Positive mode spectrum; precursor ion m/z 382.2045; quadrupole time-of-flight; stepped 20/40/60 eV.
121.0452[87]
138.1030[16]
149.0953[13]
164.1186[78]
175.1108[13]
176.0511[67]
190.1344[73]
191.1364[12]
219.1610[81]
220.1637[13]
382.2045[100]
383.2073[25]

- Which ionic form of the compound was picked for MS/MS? [M+H]+
- MONOISOTOPIC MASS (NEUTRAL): 381.1965
- Formula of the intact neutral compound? C21H24FN5O
- formula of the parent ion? C21H25FN5O+
- Structure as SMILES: c1cc(C(C)C)nc(N2CCN(Cc3ncc(-c4ccc(F)cc4)o3)CC2)n1
